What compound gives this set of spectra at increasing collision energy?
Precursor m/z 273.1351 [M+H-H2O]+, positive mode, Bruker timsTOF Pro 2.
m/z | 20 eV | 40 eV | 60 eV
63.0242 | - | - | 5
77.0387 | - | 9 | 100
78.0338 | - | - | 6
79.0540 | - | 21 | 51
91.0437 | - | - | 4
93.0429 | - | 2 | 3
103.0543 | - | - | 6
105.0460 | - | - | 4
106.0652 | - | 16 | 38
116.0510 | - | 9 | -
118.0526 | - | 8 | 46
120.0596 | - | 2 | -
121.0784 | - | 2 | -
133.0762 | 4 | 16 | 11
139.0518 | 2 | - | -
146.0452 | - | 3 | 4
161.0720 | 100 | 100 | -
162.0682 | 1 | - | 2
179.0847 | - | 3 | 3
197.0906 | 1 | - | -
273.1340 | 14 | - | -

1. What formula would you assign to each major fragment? 161.0720 C9H9N2O+, 133.0762 C8H9N2+, 118.0526 C7H6N2+
2. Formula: C14H18N4O3
3. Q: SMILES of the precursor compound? CC1Cc2c(C(=O)N(C)Cc3ccon3)n[nH]c2C(C)O1
4. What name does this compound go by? rac-(5R,7S)-N,5,7-trimethyl-N-[(1,2-oxazol-3-yl)methyl]-1H,4H,5H,7H-pyrano[3,4-c]pyrazole-3-carboxamide
